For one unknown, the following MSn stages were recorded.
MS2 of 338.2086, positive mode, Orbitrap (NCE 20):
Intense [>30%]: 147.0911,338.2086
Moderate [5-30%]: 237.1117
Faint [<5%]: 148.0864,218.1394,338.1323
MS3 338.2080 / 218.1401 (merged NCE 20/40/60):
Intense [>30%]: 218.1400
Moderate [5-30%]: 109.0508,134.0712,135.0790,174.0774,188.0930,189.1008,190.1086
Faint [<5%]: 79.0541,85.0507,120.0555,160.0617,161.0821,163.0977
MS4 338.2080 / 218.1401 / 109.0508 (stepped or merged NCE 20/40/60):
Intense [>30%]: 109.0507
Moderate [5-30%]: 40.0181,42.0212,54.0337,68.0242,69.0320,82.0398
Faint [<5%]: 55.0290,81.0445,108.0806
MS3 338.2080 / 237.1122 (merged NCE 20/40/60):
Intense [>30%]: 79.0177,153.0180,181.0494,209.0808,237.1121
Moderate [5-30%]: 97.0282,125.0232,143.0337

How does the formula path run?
C18H24N7+, minus C7H8N2 gives C11H16N5+
What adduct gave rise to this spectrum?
[M+H]+
Assigned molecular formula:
C18H23N7
Any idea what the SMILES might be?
CCCc1c(C)nc2ncnn2c1N1CCN(c2ccccn2)CC1
Chemical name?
1-{5-METHYL-6-PROPYL-[1,2,4]TRIAZOLO[1,5-A]PYRIMIDIN-7-YL}-4-(PYRIDIN-2-YL)PIPERAZINE
